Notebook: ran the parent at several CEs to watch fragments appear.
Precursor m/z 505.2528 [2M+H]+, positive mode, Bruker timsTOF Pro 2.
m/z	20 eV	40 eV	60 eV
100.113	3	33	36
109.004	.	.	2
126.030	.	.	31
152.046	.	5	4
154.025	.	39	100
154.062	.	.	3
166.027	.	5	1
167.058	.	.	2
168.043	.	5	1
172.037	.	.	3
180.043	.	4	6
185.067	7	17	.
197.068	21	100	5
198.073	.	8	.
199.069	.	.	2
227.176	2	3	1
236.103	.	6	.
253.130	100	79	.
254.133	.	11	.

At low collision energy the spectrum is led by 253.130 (C11H17N4O3+); at high energy, 154.025 (C5H4N3O3+) takes over.
Question: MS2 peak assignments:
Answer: 253.130 C11H17N4O3+; 197.068 C7H9N4O3+; 185.067 C6H9N4O3+; 154.025 C5H4N3O3+; 126.030 C4H4N3O2+; 100.113 C6H14N+
Question: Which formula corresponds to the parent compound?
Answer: C11H16N4O3
Question: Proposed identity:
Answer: 5-amino-N-(2,2-dimethylcyclopropyl)-N-methyl-2,6-dioxo-1,2,3,6-tetrahydropyrimidine-4-carboxamide
Question: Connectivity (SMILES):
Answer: CN(C(=O)c1[nH]c(=O)[nH]c(=O)c1N)C1CC1(C)C
